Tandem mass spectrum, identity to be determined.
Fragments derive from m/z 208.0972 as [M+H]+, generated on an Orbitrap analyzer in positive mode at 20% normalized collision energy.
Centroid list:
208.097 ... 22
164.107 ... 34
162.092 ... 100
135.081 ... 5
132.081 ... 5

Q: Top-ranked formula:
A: C11H13NO3
Q: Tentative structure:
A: COc1cccc2c1CCNC2C(=O)O
